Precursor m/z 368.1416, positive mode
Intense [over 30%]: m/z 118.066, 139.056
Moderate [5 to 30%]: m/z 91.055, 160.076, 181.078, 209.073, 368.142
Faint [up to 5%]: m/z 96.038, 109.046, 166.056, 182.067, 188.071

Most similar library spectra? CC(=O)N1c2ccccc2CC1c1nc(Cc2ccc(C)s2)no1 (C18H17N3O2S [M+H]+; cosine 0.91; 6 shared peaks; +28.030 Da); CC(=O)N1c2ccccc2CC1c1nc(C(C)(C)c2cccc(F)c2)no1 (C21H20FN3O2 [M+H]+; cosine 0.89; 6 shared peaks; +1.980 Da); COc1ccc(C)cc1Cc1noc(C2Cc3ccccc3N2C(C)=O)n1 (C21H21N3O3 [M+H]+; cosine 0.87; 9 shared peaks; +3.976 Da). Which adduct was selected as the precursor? [M+H]+. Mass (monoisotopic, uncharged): 367.1332. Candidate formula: C20H18FN3O3. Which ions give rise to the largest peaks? 209.073 C10H10FN2O2+; 181.078 C9H10FN2O+; 139.056 C8H8FO+. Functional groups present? amide; methoxy; benzene ring; aryl fluoride. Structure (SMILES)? COc1ccc(Cc2noc(C3Cc4ccccc4N3C(C)=O)n2)c(F)c1. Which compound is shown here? 1-[(2S)-2-{3-[(2-fluoro-4-methoxyphenyl)methyl]-1,2,4-oxadiazol-5-yl}-2,3-dihydro-1H-indol-1-yl]ethan-1-one. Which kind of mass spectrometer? Bruker timsTOF Pro 2. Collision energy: stepped 20/40/60 eV. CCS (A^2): 183.9.
